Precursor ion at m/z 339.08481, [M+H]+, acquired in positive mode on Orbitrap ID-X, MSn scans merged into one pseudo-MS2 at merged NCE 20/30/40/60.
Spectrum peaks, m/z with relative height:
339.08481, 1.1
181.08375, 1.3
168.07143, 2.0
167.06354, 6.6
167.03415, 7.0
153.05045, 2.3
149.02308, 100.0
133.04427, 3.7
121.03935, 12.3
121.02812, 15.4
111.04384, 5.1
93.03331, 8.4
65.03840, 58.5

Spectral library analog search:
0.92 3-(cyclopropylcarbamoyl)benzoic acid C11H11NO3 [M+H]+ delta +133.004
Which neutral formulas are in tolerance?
C13H23O4PS2 (0.0 ppm), C9H20F2N2O5S2 (-1.9 ppm), C17H13F3O4 (+2.8 ppm), C15H15F5OS (+3.4 ppm); 57 CHNOPSFCl formulas within 5 ppm
Anyone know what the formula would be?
C17H13F3O4
Assign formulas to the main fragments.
149.02308 C8H5O3+, 133.04427 C9H6F+, 121.02812 C7H5O2+, 93.03331 C6H5O+
SMILES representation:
CC(OC(=O)c1ccccc1C(=O)O)c1ccccc1C(F)(F)F
